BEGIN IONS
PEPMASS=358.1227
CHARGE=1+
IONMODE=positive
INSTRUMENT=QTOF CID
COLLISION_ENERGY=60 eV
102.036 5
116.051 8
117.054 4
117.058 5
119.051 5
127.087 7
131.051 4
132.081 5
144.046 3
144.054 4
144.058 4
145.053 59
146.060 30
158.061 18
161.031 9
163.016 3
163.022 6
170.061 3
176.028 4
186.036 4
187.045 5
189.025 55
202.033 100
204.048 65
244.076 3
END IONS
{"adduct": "[M+H]+", "formula": "C18H19N3O3S", "smiles": "O1CCc2cc(-c3ncc(C(=O)N4CCNC(=O)C4(C)C)s3)ccc21"}
